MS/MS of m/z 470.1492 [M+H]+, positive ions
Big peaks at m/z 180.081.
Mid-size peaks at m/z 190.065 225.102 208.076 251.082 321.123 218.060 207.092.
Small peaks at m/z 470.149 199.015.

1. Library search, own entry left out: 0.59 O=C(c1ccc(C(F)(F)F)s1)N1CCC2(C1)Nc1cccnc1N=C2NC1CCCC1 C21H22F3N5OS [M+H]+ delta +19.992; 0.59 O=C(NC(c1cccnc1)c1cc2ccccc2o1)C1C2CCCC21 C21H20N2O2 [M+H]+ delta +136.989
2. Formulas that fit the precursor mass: C22H20F5N3O3 (-1.2 ppm), C17H26F2N3O8P (-1.4 ppm), C21H26F2N3O3PS (+4.0 ppm), C16H28ClN5O7S (+4.5 ppm), C19H25Cl2N7O3 (+5.0 ppm); 147 CHNOPSFCl formulas within 5 ppm
3. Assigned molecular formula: C22H20F5N3O3
4. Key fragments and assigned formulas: 321.123 C19H17N2O3+; 251.082 C15H11N2O2+; 225.102 C14H13N2O+; 218.060 C15H8NO+; 208.076 C14H10NO+; 207.092 C14H11N2+; 190.065 C6H9F5N+; 180.081 C13H10N+
5. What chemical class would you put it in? Organoheterocyclic compounds > Benzazepines > Dibenzazepines
6. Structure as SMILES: CC(C)(C(=O)NCC(F)(F)C(F)(F)F)C(=O)NC1C(=O)Nc2ccccc2-c2ccccc21
7. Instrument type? Orbitrap ID-X
8. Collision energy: NCE 20/30/60 merged
